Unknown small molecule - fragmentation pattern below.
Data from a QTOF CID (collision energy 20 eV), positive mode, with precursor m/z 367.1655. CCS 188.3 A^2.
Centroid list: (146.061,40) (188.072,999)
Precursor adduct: [M+H]+. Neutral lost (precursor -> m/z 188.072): C10H13NO2. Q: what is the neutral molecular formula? C21H22N2O4. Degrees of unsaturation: 12. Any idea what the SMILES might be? CC(=O)N1CCc2cc(C(=O)N(CCc3ccccc3)CC(=O)O)ccc21. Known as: 2-[1-(1-acetyl-2,3-dihydro-1H-indol-5-yl)-N-(2-phenylethyl)formamido]acetic acid.
